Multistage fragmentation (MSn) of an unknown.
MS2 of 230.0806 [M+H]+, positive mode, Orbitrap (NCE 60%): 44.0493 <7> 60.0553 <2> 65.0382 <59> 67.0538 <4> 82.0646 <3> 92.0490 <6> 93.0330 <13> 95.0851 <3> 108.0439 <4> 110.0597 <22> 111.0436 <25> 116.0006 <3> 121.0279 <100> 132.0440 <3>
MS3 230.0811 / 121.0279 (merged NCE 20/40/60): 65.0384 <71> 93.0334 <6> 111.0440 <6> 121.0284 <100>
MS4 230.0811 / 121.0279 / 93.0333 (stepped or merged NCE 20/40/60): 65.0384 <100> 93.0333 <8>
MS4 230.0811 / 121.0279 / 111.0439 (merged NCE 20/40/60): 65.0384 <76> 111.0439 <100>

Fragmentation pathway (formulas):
C13H12NO3+, minus C6H7NO gives C7H5O2+, minus CO gives C6H5O+
formula: C13H11NO3
class: Anilides
smiles: O=C(Nc1ccc(O)cc1)c1ccccc1O
name: osalmid
